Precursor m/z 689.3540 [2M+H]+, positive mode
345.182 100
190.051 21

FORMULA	C19H24N2O4
PRECURSOR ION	C38H49N4O8+
SMILES	O=C1NCCOc2ccc(C(=O)N3CCC4(CCOCC4)CC3)cc21
NAME	7-{3-oxa-9-azaspiro[5.5]undecane-9-carbonyl}-2,3,4,5-tetrahydro-1,4-benzoxazepin-5-one
INSTRUMENT	Bruker timsTOF Pro 2
COLLISION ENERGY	60 eV
CCS	263.2
